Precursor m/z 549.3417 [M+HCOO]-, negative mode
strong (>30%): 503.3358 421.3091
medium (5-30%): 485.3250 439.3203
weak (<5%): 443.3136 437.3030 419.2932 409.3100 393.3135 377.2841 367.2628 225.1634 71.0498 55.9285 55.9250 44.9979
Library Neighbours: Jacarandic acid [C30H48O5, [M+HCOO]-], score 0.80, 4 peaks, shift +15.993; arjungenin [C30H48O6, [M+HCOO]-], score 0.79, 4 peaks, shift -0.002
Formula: C30H48O6
Class: Lipids and lipid-like molecules > Prenol lipids > Triterpenoids
Groups: carboxylic acid, alcohol
Smiles: CC1(O)C(C)CCC2(C(=O)O)CCC3(C)C(=CCC4C5(C)C(O)C(O)C(O)C(C)(C)C5CCC43C)C21
Main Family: Rosaceae
Instrument: Orbitrap ID-X
Collision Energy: merged NCE 15/20/60
